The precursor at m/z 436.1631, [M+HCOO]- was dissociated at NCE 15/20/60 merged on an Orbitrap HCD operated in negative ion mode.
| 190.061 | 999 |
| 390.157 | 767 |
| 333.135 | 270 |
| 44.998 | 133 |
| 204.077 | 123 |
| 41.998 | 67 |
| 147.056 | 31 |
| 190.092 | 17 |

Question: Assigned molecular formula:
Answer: C21H21N5O3
Question: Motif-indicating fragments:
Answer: 41.998 = cyanate
Question: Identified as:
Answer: N-[2-(1H-INDOL-3-YL)ETHYL]-1,3,7-TRIMETHYL-2,4-DIOXO-1H,2H,3H,4H-PYRIDO[2,3-D]PYRIMIDINE-5-CARBOXAMIDE
Question: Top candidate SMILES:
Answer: Cc1cc(C(=O)NCCc2c[nH]c3ccccc23)c2c(=O)n(C)c(=O)n(C)c2n1
